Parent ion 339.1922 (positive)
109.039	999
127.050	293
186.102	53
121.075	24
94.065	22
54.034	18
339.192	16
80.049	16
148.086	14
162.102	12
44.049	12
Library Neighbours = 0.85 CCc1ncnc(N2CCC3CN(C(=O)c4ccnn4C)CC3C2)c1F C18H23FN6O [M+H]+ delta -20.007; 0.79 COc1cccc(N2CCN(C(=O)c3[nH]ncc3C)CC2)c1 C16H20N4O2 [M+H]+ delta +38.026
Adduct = [M+H]+
Candidate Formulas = C23H24F2 (+0.9 ppm), C18H22N6O (-1.7 ppm), C20H25F3O (-2.4 ppm), C15H31O6P (-2.7 ppm), C12H27ClN6O3 (+4.8 ppm); 18 CHNOPSFCl formulas within 5 ppm
Formula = C18H22N6O
Fragments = 186.102 C11H12N3+; 109.039 C5H5N2O+
Smiles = Cn1ccc(C(=O)N2CC3CN(c4ccc(C5CC5)nn4)CC3C2)n1
Instrument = Orbitrap ID-X
Collision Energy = 60% (normalized)
